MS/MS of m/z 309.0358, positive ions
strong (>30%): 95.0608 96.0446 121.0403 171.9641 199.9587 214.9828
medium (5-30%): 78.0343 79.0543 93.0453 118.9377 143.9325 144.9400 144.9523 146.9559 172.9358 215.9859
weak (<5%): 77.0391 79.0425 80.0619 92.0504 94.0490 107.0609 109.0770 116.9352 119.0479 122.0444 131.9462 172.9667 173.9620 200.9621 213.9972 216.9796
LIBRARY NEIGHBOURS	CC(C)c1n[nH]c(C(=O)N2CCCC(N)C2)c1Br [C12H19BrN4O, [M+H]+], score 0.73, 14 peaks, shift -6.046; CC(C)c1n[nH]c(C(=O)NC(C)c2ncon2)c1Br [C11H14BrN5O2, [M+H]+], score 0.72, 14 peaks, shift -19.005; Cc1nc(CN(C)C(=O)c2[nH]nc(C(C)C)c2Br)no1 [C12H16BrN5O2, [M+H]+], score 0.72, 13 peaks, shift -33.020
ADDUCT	[M+H]+
FORMULA	C12H13BrN4O
GROUPS	amide; pyridine; pyrazole; aryl bromide
SMILES	CC(C)c1n[nH]c(C(=O)Nc2ccncc2)c1Br
INSTRUMENT	Bruker timsTOF Pro 2
COLLISION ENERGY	60 eV
CCS	165.8
